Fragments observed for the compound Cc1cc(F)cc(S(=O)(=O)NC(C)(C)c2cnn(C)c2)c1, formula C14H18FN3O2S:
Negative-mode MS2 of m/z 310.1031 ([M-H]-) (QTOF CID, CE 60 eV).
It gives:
abundant (>30%): m/z 109.0464; 124.0574
less abundant (5-30%): m/z 63.9634; 77.9658; 78.9738; 79.9814; 88.0200; 89.0398; 103.0427; 104.0509; 125.0405; 188.0192
low abundance (<5%): m/z 81.0463; 123.0619; 173.0063
CCS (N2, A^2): 170.1
